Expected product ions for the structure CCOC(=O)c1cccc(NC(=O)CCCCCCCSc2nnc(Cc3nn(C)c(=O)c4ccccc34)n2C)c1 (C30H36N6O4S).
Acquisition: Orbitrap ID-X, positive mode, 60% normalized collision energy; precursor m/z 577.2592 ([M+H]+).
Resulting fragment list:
**abundant (> 30 %)** 288.0915
**less abundant (5–30 %)** 55.0542 / 173.0710 / 171.0553 / 198.0661 / 161.0709 / 120.0443 / 128.0275 / 146.0600 / 55.0178 / 164.0342 / 94.0650
**low abundance (≤ 5 %)** 81.0697 / 97.1010 / 244.1333 / 136.0392 / 130.0287 / 148.0391 / 69.0698 / 138.0549
